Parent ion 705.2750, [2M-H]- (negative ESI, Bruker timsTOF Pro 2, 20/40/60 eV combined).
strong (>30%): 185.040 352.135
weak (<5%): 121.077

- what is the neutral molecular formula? C16H23N3O4S
- Proposed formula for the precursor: C32H45N6O8S2-
- Best-matching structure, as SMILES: CN(C)c1ccc(S(=O)(=O)N2C(C(=O)O)CC3CCCCC32)cn1
